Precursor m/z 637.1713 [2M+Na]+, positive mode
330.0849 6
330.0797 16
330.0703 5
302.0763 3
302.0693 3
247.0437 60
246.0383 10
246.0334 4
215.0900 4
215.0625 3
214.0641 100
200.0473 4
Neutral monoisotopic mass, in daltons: 307.0903. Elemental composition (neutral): C13H14FN5OS. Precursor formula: C26H28F2N10NaO2S2+. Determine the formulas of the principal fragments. 214.0641 C11H10FNNaO+. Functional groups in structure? lactam; thioether; benzene ring; aryl fluoride. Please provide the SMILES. Cn1nnnc1SC1CCCN(c2cccc(F)c2)C1=O. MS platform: Bruker timsTOF Pro 2. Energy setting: 60 eV. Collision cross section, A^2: 233.9.
